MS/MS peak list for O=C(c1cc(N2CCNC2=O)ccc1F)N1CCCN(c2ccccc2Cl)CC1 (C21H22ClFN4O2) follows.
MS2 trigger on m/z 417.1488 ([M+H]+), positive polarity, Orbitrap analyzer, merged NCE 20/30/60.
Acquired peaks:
109.045 150
123.048 24
130.065 33
136.056 124
152.051 77
166.042 89
168.057 24
179.062 498
197.072 169
207.057 999
209.084 52
252.114 23
264.114 537
290.130 40
374.106 23
417.149 214
